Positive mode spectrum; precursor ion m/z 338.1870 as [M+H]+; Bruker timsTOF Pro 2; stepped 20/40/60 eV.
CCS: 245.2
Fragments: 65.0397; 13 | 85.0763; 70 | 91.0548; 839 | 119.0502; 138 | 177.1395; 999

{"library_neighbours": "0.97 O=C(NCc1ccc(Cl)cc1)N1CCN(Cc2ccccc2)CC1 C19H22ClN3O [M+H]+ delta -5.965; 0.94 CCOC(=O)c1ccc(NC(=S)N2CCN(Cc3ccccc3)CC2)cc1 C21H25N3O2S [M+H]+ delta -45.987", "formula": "C20H23N3O2", "smiles": "O=C(NC1COc2ccccc21)N1CCN(Cc2ccccc2)CC1"}
